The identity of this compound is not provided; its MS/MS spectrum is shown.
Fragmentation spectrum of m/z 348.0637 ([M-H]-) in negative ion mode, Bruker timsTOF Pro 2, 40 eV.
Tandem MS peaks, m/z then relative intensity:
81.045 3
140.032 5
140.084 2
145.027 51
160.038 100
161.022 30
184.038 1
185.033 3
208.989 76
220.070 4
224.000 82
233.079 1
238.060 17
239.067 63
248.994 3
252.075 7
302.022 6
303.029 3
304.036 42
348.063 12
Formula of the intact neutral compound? C13H14F3N3O3S. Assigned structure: Cc1cc(NS(=O)(=O)c2ccc(C(F)(F)F)cc2)nn1CCO.
